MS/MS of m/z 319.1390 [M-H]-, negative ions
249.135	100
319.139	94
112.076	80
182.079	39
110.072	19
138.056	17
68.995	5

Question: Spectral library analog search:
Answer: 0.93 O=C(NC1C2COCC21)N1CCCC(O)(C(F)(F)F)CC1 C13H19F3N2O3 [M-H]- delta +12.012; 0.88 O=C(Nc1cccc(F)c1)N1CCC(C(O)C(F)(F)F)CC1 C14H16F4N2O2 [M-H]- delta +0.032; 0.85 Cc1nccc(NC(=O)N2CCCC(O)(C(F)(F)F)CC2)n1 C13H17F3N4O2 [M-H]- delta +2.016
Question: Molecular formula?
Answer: C13H19F3N4O2
Question: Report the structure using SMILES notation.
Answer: Cc1cc(NC(=O)N2CCCC(O)(C(F)(F)F)CC2)n(C)n1
Question: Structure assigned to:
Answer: N-(1,3-dimethyl-1H-pyrazol-5-yl)-4-hydroxy-4-(trifluoromethyl)azepane-1-carboxamide
Question: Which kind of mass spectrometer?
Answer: Bruker timsTOF Pro 2
Question: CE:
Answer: 20 eV
Question: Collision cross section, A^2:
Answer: 188.2
